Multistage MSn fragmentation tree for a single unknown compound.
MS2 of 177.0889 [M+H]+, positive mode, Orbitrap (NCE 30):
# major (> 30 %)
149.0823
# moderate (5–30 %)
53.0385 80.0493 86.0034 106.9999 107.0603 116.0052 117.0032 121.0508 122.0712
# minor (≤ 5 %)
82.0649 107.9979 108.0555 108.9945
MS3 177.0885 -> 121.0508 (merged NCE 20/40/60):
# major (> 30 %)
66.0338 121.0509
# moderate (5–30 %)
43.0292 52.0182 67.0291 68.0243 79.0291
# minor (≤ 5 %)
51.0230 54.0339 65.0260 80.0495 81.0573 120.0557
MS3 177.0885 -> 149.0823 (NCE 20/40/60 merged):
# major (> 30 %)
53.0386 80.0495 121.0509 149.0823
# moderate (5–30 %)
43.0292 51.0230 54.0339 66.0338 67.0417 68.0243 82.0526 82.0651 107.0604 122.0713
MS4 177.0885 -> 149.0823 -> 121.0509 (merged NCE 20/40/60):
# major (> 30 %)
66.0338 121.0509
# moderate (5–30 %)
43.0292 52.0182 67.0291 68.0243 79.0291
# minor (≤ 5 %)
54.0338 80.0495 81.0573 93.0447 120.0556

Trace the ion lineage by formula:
C7H9N6+ -(C2H4N2)-> C5H5N4+
C7H9N6+ -(N2)-> C7H9N4+ -(C2H4)-> C5H5N4+
Question: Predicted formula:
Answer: C7H8N6
Question: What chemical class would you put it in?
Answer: Tetrazoles
Question: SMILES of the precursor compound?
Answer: C1Cc2[nH]nc(-c3nn[nH]n3)c2C1
